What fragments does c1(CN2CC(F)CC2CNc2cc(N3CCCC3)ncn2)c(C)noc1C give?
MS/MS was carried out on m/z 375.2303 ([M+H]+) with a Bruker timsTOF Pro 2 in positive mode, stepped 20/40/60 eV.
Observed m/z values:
375.231	100	C19H28FN6O+
266.178	28	C13H21FN5+
110.060	21	C6H8NO+
165.114	16	C8H13N4+
68.050	8	C4H6N+
102.072	5	C5H9FN+
189.114	4	C10H13N4+
229.145	4	C13H17N4+
177.114	3	C9H13N4+
246.172	3	C13H20N5+
264.162	3	C13H19FN5+
